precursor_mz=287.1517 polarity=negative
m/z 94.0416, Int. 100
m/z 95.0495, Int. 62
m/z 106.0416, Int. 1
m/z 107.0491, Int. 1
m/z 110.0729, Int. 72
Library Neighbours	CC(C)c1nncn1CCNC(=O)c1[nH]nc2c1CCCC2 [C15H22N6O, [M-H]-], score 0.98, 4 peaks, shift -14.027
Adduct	[M-H]-
Candidate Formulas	C8H20N10S (-1.2 ppm), C15H20N4O2 (+1.2 ppm), C15H28OS2 (+2.8 ppm), C10H20F4N4O (+5.7 ppm), C14H24O6 (+5.9 ppm); 15 CHNOPSFCl formulas within 10 ppm
Formula	C15H20N4O2
Fragments	110.0729 C5H8N3-, 95.0495 C6H7O-, 94.0416 C4H4N3-
Smiles	Cc1cccc(C(=O)NCCn2cnnc2C(C)C)c1O
Instrument	Bruker timsTOF Pro 2
Collision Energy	60 eV
Ccs	174.0
